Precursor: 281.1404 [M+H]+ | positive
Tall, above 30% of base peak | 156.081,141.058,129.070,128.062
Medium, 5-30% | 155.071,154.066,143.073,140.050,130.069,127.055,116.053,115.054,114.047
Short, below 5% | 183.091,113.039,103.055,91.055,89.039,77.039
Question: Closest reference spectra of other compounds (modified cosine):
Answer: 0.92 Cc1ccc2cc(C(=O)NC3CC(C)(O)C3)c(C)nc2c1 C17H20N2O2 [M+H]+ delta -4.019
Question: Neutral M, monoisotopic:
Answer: 280.1324
Question: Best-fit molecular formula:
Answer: C16H16N4O
Question: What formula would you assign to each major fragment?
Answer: 156.081 C11H10N+; 154.066 C11H8N+; 143.073 C10H9N+; 141.058 C10H7N+; 140.050 C10H6N+; 127.055 C10H7+
Question: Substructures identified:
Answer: amide; benzene ring; pyridine; pyrazole
Question: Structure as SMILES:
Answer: Cc1ccc2cc(C(=O)Nc3cnn(C)c3)c(C)nc2c1
Question: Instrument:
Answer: Bruker timsTOF Pro 2
Question: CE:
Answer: 60 eV
Question: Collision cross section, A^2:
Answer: 170.7
